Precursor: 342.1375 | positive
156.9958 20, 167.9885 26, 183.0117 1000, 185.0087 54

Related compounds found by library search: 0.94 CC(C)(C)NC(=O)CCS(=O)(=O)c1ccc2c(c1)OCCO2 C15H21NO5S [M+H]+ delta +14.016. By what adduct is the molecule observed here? [M+H]+. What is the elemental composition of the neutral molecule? C16H23NO5S. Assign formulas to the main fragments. 183.0117 C8H7O3S+. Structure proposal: c1cc2c(cc1S(=O)(=O)CCC(=O)NC(C)(C)CC)OCCO2. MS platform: Bruker timsTOF Pro 2. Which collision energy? 40 eV. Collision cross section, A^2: 184.3.
